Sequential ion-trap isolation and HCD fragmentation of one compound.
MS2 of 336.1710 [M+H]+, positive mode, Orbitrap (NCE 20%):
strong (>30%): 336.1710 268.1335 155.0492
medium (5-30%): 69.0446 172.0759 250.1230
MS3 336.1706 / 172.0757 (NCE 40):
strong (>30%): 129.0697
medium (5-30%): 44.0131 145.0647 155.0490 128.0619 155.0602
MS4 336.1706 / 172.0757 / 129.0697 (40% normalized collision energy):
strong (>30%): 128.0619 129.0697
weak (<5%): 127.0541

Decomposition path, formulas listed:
C20H22N3O2+, minus C9H12N2O gives C11H10NO+, minus CHNO gives C10H9+
- what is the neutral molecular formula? C20H21N3O2
- Any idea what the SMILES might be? O=C(NC1CC(Cn2ccnc2)CC1O)c1ccc2ccccc2c1
